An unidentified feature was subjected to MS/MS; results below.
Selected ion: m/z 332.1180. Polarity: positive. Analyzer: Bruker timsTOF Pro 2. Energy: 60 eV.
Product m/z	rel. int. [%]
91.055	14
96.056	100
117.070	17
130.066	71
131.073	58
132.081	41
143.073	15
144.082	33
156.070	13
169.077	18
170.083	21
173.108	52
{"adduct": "[M+H]+", "formula": "C15H17N5O2S", "smiles": "O=S(=O)(Cc1ncnn1C)c1nccn1-c1cc(C)cc(C)c1"}
